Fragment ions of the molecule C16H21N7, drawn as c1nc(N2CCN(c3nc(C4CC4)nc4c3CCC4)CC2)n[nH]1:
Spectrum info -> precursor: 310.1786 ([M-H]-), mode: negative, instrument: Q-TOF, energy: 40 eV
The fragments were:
#Mass,height,annotation
108.044,9,C4H4N4-
109.052,71,C4H5N4-
123.068,6,C5H7N4-
135.068,13,C6H7N4-
172.088,4,C10H10N3-
174.104,100,C10H12N3-
200.118,4,C12H14N3-
310.179,5,C16H20N7-
